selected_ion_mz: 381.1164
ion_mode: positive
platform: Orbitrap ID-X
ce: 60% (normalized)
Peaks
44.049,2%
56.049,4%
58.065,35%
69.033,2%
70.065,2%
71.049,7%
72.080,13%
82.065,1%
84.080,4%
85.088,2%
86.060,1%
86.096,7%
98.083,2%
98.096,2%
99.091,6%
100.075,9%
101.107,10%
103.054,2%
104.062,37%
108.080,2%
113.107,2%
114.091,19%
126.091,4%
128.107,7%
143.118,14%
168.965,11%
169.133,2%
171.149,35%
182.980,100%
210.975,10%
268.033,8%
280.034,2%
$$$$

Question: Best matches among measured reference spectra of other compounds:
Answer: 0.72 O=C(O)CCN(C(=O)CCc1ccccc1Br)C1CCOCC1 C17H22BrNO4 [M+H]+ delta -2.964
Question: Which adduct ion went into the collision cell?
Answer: [M+H]+
Question: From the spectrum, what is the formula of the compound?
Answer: C18H25BrN2O2
Question: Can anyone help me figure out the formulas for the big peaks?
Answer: 182.980 C8H8Br+, 171.149 C9H19N2O+, 168.965 C7H6Br+, 143.118 C7H15N2O+, 114.091 C6H12NO+, 104.062 C8H8+, 72.080 C4H10N+, 58.065 C3H8N+
Question: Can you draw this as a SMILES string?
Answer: O=C(CCc1ccccc1Br)N1CCCN(C2CCOC2)CC1
